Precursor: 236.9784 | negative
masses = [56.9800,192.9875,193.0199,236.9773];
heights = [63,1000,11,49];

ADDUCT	[M-H]-
NEUTRAL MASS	237.9855
CANDIDATE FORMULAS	C11H7ClO2S (+0.6 ppm), C9H3FN2O3S (+3.5 ppm), C6H8Cl2N4S (+4.2 ppm); 13 CHNOPSFCl formulas within 5 ppm
FORMULA	C11H7ClO2S
FRAGMENTS	192.9875 C10H6ClS-
SMILES	O=C(O)c1ccc(-c2ccc(Cl)cc2)s1
INSTRUMENT	Orbitrap ID-X
COLLISION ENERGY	NCE 20
